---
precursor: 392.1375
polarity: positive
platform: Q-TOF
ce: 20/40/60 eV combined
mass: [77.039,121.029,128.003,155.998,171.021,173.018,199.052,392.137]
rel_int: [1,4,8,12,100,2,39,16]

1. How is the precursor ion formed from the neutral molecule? [M+H]+
2. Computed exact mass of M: 391.1299
3. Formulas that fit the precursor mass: C19H22ClN3O4 (+0.9 ppm), C20H18ClN7 (-2.6 ppm), C13H22F4N3O4P (+4.6 ppm), C14H20ClF2N7O2 (-8.4 ppm), C13H21N5O9 (-9.5 ppm); 126 CHNOPSFCl formulas within 10 ppm
4. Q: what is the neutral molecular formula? C19H22ClN3O4
5. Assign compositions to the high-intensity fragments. 199.052 C10H12ClO2+; 171.021 C8H8ClO2+; 121.029 C7H5O2+
6. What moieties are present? amide, methoxy, secondary amine, benzene ring, pyrrolidine, aryl chloride
7. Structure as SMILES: CCOc1c(Cl)cc(CNC(=O)c2ncoc2C2C3CNC2C3)cc1OC
